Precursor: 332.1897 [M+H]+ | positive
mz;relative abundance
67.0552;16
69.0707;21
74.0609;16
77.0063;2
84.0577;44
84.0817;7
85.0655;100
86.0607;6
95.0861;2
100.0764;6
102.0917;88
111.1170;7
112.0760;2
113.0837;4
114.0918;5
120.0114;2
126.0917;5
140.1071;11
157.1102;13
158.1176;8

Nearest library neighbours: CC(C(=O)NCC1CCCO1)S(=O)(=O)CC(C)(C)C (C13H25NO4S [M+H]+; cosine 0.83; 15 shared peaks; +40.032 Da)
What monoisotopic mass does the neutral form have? 331.1817
Q: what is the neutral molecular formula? C16H29NO4S
Report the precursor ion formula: C16H30NO4S+
Top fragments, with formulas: 102.0917 C5H12NO+, 85.0655 C5H9O+, 84.0577 C5H8O+
Proposed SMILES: CC(C(=O)NCC1CCCO1)S(=O)(=O)C1CCC(C)(C)CC1
Instrument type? Bruker timsTOF Pro 2
CE: 40 eV
Collision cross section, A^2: 180.5
